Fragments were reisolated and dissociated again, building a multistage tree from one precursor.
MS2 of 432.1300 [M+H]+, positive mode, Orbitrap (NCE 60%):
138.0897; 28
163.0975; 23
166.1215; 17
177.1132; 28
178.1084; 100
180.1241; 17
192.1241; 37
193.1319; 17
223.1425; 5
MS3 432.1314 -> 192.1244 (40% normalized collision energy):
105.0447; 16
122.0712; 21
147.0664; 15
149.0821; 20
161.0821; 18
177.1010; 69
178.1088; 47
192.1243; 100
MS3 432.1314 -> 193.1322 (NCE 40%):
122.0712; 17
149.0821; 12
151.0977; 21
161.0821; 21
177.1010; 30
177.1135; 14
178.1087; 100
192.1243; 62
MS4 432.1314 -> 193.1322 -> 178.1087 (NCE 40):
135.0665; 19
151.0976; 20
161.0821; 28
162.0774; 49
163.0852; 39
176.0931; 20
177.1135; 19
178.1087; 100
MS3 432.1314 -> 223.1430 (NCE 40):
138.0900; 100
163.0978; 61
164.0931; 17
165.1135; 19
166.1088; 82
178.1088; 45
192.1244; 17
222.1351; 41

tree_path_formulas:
C17H21F3N5O3S+ -(C8H7F3O3S)-> C9H14N5+
C17H21F3N5O3S+ -(C8H6F3O3S)-> C9H15N5+ -(CH3)-> C8H12N5+
Formula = C17H20F3N5O3S
Smiles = CN(C)c1nc(N2CCOCC2)ncc1NS(=O)(=O)c1cccc(C(F)(F)F)c1
